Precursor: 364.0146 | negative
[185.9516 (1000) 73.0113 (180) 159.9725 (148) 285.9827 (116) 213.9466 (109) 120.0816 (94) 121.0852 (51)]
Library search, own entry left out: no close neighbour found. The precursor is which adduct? [M-H]-. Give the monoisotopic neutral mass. 365.0222. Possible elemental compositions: C21H7ClF3N (-0.1 ppm), C15H15Cl2F2NOS (-0.2 ppm), C17H13Cl2NO4 (-0.8 ppm), C16H5ClFN7O (-2.6 ppm), C9H9F6N5S2 (+4.2 ppm); 72 CHNOPSFCl formulas within 5 ppm. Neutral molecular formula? C17H13Cl2NO4. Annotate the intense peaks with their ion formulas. 285.9827 C15H6Cl2NO-; 213.9466 C8H2Cl2NO2-; 185.9516 C7H2Cl2NO-; 159.9725 C6H4Cl2N-. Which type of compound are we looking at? Organic oxygen compounds > Organooxygen compounds > Carbonyl compounds. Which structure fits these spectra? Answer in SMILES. COc1ccc(C(=O)CC2(O)C(=O)Nc3c(Cl)ccc(Cl)c32)cc1. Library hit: YK-4-279. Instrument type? Orbitrap ID-X. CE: 60% (normalized).
